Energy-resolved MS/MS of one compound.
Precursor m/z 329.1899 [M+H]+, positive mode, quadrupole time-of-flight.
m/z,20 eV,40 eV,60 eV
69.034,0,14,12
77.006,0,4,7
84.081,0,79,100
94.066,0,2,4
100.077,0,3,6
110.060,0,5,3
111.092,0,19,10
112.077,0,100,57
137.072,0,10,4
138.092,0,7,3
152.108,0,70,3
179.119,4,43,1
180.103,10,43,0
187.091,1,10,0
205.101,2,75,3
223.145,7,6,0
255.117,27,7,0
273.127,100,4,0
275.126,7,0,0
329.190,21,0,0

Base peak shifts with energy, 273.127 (C12H21N2O3S+) first, then 84.081 (C5H10N+) at the top of the ramp.
- Peak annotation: 273.127 C12H21N2O3S+, 255.117 C12H19N2O2S+, 180.103 C10H14NO2+, 179.119 C10H15N2O+, 152.108 C9H14NO+, 112.077 C6H10NO+, 111.092 C6H11N2+, 84.081 C5H10N+
- What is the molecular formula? C16H28N2O3S
- SMILES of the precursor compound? CC(C)(C)S(=O)CCNC(=O)C1CCCN(C(=O)C2CC2)C1
